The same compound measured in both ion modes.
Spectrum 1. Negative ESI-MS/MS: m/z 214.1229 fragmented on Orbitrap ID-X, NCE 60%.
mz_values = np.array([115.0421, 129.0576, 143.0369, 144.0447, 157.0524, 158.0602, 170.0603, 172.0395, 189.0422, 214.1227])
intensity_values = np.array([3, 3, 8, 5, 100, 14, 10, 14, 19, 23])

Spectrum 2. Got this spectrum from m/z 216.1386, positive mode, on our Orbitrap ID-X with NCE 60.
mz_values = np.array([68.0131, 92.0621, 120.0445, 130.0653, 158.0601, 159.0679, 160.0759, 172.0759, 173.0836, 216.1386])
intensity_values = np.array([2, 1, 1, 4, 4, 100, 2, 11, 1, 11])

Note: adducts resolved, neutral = 215.1302 from 214.1229 as [M-H]-, 215.1313 from 216.1386 as [M+H]+.
Molecular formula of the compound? C14H17NO
Fragmentation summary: from the [M+H]+ precursor, 172.0759 C11H10NO+; 159.0679 C10H9NO+; 158.0601 C10H8NO+; 130.0653 C9H8N+
What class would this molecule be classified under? Quinolines and derivatives
Report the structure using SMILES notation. CCCCCc1cc(=O)c2ccccc2[nH]1
Exam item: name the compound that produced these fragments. 2-Pentyl-1H-quinolin-4-one
